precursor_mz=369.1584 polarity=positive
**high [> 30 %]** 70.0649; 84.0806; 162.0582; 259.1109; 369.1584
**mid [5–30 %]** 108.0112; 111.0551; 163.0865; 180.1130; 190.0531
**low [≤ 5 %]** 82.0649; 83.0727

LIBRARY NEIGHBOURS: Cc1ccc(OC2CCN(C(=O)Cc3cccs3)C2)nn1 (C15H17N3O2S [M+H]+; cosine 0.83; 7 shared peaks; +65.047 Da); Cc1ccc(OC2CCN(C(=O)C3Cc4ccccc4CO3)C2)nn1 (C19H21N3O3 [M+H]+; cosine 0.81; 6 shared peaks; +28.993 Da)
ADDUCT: [M+H]+
FORMULA: C16H24N4O4S
FRAGMENTS: 259.1109 C11H19N2O3S+; 162.0582 C6H12NO2S+; 111.0551 C5H7N2O+; 84.0806 C5H10N+; 70.0649 C4H8N+
SMILES: Cc1ccc(OC2CCN(C(=O)C3CCN(S(C)(=O)=O)CC3)C2)nn1
INSTRUMENT: Orbitrap ID-X
COLLISION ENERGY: merged NCE 20/30/60
